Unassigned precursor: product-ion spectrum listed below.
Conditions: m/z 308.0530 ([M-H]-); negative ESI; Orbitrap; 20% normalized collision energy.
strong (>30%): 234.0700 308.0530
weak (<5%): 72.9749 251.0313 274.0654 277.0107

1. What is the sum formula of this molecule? C13H15N3O2S2
2. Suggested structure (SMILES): CNC(=O)CSc1nc2sc3c(c2c(=O)[nH]1)CCCC3
